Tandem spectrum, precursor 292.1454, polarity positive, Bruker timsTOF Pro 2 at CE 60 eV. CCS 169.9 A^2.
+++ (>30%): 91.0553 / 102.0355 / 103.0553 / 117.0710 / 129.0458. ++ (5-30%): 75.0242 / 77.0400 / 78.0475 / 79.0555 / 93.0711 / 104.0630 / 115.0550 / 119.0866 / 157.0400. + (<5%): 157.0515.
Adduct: [M+H]+
Candidate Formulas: C18H17N3O (+3.3 ppm), C12H19F2N3O3 (-4.5 ppm), C13H17F4N3 (+7.8 ppm); 20 CHNOPSFCl formulas within 10 ppm
Formula: C18H17N3O
Precursor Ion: C18H18N3O+
Fragments: 129.0458 C8H5N2+; 117.0710 C9H9+; 91.0553 C7H7+
Diagnostic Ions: 91.0553 = benzyl/tropylium; 77.0400 = phenyl
Groups: amide, benzene ring
Smiles: N(CCc1ccc(C)cc1)C(=O)c1ccc2nccnc2c1
Name: N-[2-(4-methylphenyl)ethyl]quinoxaline-6-carboxamide
